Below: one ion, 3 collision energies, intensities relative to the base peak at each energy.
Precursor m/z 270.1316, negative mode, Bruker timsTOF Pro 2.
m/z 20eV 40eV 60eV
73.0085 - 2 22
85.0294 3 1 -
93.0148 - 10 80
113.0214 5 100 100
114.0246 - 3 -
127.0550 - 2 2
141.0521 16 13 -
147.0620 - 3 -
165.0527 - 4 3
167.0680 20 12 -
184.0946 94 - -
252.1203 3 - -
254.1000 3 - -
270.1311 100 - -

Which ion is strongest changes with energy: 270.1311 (C14H18F2NO2-) at the low end, 113.0214 (C6H3F2-) at the high end.
Q: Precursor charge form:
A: [M-H]-
Q: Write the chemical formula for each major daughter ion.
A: 184.0946 C10H12F2N-, 167.0680 C10H9F2-, 141.0521 C8H7F2-, 113.0214 C6H3F2-, 93.0148 C6H2F-, 73.0085 C6H-
Q: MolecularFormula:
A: C14H19F2NO2
Q: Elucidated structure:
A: CC(CCc1ccc(F)c(F)c1)NC(=O)C(C)(C)O
